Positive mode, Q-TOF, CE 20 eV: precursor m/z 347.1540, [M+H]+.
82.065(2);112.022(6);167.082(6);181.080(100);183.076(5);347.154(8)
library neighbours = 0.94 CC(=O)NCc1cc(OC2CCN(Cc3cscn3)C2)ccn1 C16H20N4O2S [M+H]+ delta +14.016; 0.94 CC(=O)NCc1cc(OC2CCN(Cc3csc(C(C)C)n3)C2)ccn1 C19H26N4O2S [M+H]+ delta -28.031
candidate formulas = C12H25F2N2O5P (-0.6 ppm), C17H22N4O2S (+1.1 ppm), C12H23ClN8S (+3.6 ppm); 68 CHNOPSFCl formulas within 10 ppm
formula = C17H22N4O2S
fragments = 181.080 C9H13N2S+, 167.082 C8H11N2O2+, 112.022 C5H6NS+
groups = amide; tertiary amine; pyridine; pyrrolidine; thiazole
smiles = CC(=O)NCc1cc(OC2CCN(Cc3nc(C)cs3)C2)ccn1
name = N-{[4-({1-[(4-methyl-1,3-thiazol-2-yl)methyl]pyrrolidin-3-yl}oxy)pyridin-2-yl]methyl}acetamide
